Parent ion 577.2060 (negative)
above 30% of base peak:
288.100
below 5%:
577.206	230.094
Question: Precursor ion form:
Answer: [2M-H]-
Question: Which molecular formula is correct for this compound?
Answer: C14H15N3O4
Question: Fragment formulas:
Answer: 288.100 C14H14N3O4-, 230.094 C12H12N3O2-
Question: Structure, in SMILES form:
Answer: Cc1cc(C(=O)Nc2cccc(OCC(=O)O)c2)n(C)n1
Question: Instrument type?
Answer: Bruker timsTOF Pro 2
Question: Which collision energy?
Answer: 20 eV
Question: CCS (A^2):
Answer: 221.0
